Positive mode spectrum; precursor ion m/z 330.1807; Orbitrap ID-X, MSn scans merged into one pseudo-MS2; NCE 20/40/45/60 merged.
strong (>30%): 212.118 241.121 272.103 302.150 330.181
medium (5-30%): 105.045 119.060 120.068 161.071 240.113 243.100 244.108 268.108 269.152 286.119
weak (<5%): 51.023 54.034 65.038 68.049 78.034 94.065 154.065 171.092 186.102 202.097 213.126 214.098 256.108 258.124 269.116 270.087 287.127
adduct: [M+H]+
formula: C18H23N3O3
smiles: COc1cc(Nc2cc(C3CCC3)nc(C)n2)cc(OC)c1OC
